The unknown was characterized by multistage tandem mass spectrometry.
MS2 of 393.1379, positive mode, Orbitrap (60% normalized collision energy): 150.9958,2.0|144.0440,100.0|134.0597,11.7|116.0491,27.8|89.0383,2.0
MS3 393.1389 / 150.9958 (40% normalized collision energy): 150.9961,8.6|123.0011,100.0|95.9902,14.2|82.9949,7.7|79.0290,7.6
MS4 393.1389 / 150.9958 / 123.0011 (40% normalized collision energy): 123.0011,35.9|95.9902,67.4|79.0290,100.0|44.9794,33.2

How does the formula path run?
C21H21N4O2S+, minus C15H18N2O gives C6H3N2OS+, minus CO gives C5H3N2S+
{"adduct": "[M+H]+", "formula": "C21H20N4O2S", "smiles": "O=C(c1cc2ccccn2c1)N1CCCC(Cc2nc(-c3ccsc3)no2)C1"}
